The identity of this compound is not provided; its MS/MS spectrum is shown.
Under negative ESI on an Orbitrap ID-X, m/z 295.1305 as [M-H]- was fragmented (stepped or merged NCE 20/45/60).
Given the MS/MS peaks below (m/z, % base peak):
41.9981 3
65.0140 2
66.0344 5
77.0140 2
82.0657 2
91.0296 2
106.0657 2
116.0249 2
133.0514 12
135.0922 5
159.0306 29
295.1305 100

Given [M-H]-, one obtains M = 295.1305 + 1.0073 = 296.1378 Da.
17 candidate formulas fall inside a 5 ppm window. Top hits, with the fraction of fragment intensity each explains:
C14H20N2O5 +1.9 ppm, 35%
C11H21FN2O6 -2.0 ppm, 60%
C15H16N6O -2.6 ppm, 100%
The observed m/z 116.0249 matches C6H2N3-, which is contained in C15H16N6O and absent from C11H21FN2O6.
Of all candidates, C15H16N6O explains the product ions best (-2.6 ppm, RDBE 11).
Candidate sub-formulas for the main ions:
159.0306 C7H3N4O-, loss of C8H12N2
135.0922 C8H11N2-, loss of C7H4N4O
133.0514 C6H5N4-, loss of C9H10N2O
41.9981 CNO-, loss of C14H15N5; cyanate
Bond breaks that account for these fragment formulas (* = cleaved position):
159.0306 *C(=O)Nc1ccc2ncnn2c1
135.0922 *c1c2c(nn1C)CCCC2
133.0514 *Nc1ccc2ncnn2c1
The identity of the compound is Cn1nc2c(c1C(=O)Nc1ccc3ncnn3c1)CCCC2, formula C15H16N6O.
